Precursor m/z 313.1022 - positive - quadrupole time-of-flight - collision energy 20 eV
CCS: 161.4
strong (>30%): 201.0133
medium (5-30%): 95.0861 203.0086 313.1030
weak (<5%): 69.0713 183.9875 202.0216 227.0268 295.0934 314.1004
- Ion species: [M+H]+
- Monoisotopic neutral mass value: 312.0944
- Formula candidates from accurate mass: C16H21ClO2S (-0.5 ppm), C14H17FN2O3S (+1.7 ppm), C10H16N8S2 (+3.2 ppm), C6H16ClF3N6O3 (+7.9 ppm); 56 CHNOPSFCl formulas within 10 ppm
- Formula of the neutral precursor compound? C14H17FN2O3S
- Annotation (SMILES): CC1(CO)CCCC1NS(=O)(=O)c1cccc(F)c1C#N
